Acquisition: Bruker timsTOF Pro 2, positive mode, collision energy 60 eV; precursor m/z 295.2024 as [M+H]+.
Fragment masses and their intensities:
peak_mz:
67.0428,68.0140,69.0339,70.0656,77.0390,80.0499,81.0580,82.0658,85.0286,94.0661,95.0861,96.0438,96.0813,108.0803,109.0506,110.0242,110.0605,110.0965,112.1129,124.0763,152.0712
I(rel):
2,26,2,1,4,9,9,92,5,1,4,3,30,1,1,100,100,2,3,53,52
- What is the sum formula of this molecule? C16H26N2O3
- Proposed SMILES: COC1CCN(C(=O)c2nc(C(C)C)oc2C)CC1(C)C
- Proper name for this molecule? 4-methoxy-3,3-dimethyl-1-[5-methyl-2-(propan-2-yl)-1,3-oxazole-4-carbonyl]piperidine
